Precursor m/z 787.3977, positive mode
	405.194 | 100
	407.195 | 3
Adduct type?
[2M+Na]+
Mass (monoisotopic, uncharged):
382.2039
Based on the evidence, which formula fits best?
C18H30N4O3S
Rings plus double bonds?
6
Instrument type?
Bruker timsTOF Pro 2
Collision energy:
40 eV
Collision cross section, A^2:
269.2
